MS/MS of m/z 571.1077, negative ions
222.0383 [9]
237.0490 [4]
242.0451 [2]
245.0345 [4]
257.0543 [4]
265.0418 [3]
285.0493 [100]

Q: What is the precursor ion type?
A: [2M-H]-
Q: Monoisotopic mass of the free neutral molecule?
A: 286.0565
Q: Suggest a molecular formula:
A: C12H9F3N2O3
Q: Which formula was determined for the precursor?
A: C24H17F6N4O6-
Q: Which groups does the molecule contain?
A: amide; phenol; benzene ring; trifluoromethyl
Q: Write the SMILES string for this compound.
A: O=C(Cc1ccon1)Nc1ccc(O)c(C(F)(F)F)c1
Q: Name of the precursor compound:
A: N-[4-hydroxy-3-(trifluoromethyl)phenyl]-2-(1,2-oxazol-3-yl)acetamide
Q: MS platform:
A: Bruker timsTOF Pro 2
Q: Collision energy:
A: 40 eV
Q: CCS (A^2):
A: 226.5
